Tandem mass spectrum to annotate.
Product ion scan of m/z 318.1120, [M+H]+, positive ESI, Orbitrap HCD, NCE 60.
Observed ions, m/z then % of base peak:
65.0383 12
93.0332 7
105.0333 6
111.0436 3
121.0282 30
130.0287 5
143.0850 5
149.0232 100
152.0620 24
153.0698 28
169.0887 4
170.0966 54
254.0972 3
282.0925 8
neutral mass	317.1052
precursor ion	C20H16NO3+
fragments	282.0925 C20H12NO+, 170.0966 C12H12N+, 153.0698 C12H9+, 152.0620 C12H8+, 149.0232 C8H5O3+, 121.0282 C7H5O2+, 105.0333 C7H5O+, 93.0332 C6H5O+
neutral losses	H4O2 (two waters) to 282.0925
formula	C20H15NO3
groups	carboxylic acid, amide, benzene ring
smiles	N(C(=O)c1ccccc1C(=O)O)c1ccc(-c2ccccc2)cc1
name	Kartogenin
